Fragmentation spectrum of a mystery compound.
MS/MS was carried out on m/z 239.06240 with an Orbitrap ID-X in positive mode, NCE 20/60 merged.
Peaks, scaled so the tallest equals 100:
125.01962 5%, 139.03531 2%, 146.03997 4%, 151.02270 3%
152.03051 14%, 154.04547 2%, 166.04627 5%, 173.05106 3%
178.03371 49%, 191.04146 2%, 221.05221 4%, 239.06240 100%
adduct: [M+H]+
formula: C11H8F2N2O2
smiles: Cc1cc(C(=O)O)nn1-c1ccc(F)cc1F
